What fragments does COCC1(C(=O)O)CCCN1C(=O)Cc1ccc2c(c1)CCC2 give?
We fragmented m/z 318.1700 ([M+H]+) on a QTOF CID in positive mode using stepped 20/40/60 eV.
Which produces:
{"peaks": [[82.0657, 13], [91.0546, 10], [100.0762, 3], [110.0608, 5], [114.0921, 48], [115.0551, 3], [116.0625, 7], [128.0714, 25], [131.0862, 51], [160.0978, 100], [286.1443, 28], [318.1704, 13]]}
